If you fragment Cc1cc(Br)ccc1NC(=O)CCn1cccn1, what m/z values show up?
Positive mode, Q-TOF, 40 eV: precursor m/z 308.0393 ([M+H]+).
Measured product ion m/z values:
69.0449 [265]
106.0655 [162]
107.0733 [1000]
123.0555 [202]
132.0814 [83]
133.0529 [125]
133.0883 [103]
143.0731 [252]
160.0758 [545]
161.0832 [243]
185.9923 [99]
221.9920 [78]
240.0020 [261]
